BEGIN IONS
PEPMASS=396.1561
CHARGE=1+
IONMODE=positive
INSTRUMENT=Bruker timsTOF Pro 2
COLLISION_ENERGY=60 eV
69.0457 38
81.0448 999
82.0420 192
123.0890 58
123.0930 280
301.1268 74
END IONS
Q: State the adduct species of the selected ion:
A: [M+Na]+
Q: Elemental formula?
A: C19H24ClN5O
Q: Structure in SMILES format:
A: CCCN(Cc1ccn(C(C)C)n1)Cc1nnc(-c2ccccc2Cl)o1
